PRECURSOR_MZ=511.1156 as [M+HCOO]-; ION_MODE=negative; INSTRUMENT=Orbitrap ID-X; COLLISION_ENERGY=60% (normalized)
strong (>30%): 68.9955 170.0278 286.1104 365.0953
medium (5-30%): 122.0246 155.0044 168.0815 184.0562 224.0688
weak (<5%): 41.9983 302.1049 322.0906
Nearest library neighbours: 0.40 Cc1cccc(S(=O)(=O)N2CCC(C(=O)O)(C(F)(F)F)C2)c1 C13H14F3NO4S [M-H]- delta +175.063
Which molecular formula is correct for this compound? C22H21F3N2O4S
Precursor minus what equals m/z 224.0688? C11H13NO6S
RDBE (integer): 12
Which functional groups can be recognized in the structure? amide, sulfone, alcohol, benzene ring, trifluoromethyl
Can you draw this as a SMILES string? Cc1c(C(=O)Nc2ccc(S(C)(=O)=O)cc2)cn(CCO)c1-c1ccccc1C(F)(F)F
Compound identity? Esaxerenone
